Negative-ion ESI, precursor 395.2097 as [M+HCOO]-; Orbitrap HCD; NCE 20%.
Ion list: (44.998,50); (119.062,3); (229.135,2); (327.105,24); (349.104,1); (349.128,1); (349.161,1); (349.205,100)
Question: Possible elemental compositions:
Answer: C19H31N2O2P (-2.3 ppm), C21H26N4O (+2.4 ppm), C13H27F5N4O (+2.8 ppm), C11H24F2N10O (+3.5 ppm); 14 CHNOPSFCl formulas within 5 ppm
Question: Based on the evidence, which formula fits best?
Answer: C21H26N4O
Question: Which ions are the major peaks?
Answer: 349.205 C21H25N4O-; 119.062 C7H7N2-
Question: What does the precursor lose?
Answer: CH2O2 (formic acid from the adduct) to 349.205
Question: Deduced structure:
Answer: O=C(NC1CCc2nc[nH]c2C1)NC1C2CCC1Cc1ccccc1C2
